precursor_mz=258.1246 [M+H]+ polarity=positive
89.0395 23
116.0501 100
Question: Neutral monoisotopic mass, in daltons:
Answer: 257.1164
Question: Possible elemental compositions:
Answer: C14H15N3O2 (+3.5 ppm), C10H21ClFNO3 (-8.1 ppm), C9H15F4N3O (+8.6 ppm), C7H12FN9O (+9.5 ppm); 17 CHNOPSFCl formulas within 10 ppm
Question: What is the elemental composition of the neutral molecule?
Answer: C14H15N3O2
Question: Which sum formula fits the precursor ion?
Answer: C14H16N3O2+
Question: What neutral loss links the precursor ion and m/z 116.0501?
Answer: C6H10N2O2
Question: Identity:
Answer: 3-[(3-tert-butyl-5-oxo-4,5-dihydro-1,2,4-oxadiazol-4-yl)methyl]benzonitrile
Question: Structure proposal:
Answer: CC(C)(C)c1noc(=O)n1Cc1cccc(C#N)c1
Question: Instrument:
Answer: Bruker timsTOF Pro 2
Question: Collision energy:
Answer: 40 eV
Question: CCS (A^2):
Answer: 161.8
